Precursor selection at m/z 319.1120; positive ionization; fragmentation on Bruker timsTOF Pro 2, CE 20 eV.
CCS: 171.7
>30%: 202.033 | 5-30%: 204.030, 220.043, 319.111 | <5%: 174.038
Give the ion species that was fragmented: [M+H]+
Based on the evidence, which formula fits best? C16H18N2O3S
Major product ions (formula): 202.033 C11H8NOS+
Structure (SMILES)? CCCN(CC(=O)O)C(=O)c1cccc(-c2nc(C)cs2)c1
Known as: 2-{1-[3-(4-methyl-1,3-thiazol-2-yl)phenyl]-N-propylformamido}acetic acid
